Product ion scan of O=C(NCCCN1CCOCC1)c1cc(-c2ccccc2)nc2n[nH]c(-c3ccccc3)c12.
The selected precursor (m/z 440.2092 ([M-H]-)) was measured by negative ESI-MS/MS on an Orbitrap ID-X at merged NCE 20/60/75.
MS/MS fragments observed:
116.0500 5
139.0550 4
140.0501 9
189.0457 4
192.0564 4
240.0819 6
242.0975 56
269.0963 5
270.1038 100
282.1039 17
325.1106 4
440.2098 84
